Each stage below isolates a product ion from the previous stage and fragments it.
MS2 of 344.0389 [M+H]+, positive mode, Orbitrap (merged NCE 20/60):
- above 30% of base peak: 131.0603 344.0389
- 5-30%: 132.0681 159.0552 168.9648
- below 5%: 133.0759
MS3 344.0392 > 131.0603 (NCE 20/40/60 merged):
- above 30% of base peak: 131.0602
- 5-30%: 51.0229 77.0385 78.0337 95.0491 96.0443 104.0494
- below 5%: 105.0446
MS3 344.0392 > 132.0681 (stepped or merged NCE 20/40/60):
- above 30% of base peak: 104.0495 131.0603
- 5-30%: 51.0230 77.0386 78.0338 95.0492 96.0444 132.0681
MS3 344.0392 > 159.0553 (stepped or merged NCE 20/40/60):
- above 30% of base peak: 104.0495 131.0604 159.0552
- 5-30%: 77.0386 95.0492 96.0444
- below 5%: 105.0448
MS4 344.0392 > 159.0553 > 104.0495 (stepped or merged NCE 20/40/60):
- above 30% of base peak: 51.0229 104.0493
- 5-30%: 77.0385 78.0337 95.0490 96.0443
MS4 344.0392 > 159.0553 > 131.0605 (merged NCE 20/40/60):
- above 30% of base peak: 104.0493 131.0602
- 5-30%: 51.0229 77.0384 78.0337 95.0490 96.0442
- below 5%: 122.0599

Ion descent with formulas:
C16H15BrN3O+ -(C8H8BrNO)-> C8H7N2+
C16H15BrN3O+ -(C8H7BrNO)-> C8H8N2+
C16H15BrN3O+ -(C7H8BrN)-> C9H7N2O+ -(C2HNO)-> C7H6N+
C16H15BrN3O+ -(C7H8BrN)-> C9H7N2O+ -(CO)-> C8H7N2+
- Give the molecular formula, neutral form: C16H14BrN3O
- SMILES: O=C(Cc1c[nH]c2ncccc12)NCc1cccc(Br)c1
- Assigned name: N-[(3-BROMOPHENYL)METHYL]-2-{1H-PYRROLO[2,3-B]PYRIDIN-3-YL}ACETAMIDE
